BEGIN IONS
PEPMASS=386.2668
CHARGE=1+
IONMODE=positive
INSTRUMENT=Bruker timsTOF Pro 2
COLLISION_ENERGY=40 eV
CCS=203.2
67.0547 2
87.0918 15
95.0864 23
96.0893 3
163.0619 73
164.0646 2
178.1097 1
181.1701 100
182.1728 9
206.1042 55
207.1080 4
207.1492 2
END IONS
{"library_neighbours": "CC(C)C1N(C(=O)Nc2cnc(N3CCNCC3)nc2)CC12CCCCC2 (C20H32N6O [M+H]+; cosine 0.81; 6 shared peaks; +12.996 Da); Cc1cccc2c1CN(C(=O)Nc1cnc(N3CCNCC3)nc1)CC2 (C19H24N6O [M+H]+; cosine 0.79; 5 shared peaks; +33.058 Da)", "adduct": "[M+H]+", "neutral_mass": "385.2590", "formula": "C20H31N7O", "rdbe": "9", "smiles": "O=C(Nc1cnc(N2CCNCC2)nc1)N1CCN(C2CC3CCC2C3)CC1", "name": "4-{bicyclo[2.2.1]heptan-2-yl}-N-[2-(piperazin-1-yl)pyrimidin-5-yl]piperazine-1-carboxamide"}
